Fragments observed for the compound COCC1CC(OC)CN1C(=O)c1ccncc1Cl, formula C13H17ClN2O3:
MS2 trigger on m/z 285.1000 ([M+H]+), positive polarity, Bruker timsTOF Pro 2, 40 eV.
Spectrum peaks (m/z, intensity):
80.0497 → 18 C5H6N+
111.9952 → 43 C5H3ClN+
113.0023 → 24
114.0108 → 66 C5H5ClN+
139.9901 → 100 C6H3ClNO+
189.1024 → 15 C11H13N2O+
Collision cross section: 162.5
